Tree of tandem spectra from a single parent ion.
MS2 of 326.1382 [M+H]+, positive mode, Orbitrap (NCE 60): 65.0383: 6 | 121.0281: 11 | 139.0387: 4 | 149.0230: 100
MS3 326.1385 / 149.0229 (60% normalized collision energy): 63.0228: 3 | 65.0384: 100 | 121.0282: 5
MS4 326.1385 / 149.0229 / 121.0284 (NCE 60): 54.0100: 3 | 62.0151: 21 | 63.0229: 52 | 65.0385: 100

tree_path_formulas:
C19H20NO4+, minus C11H15NO gives C8H5O3+, minus CO gives C7H5O2+
Formula	C19H19NO4
Smiles	CN(CC1Cc2ccccc2CO1)C(=O)c1ccc2c(c1)OCO2
